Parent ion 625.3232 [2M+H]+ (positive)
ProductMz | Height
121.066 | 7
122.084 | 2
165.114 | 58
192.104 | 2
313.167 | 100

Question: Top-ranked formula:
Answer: C17H20N4O2
Question: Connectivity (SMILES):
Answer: C1CN(c2ncccn2)CCN1C(=O)Cc1cccc(OC)c1
Question: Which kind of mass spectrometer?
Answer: Bruker timsTOF Pro 2
Question: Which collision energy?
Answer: 40 eV
Question: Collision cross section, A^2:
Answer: 246.8
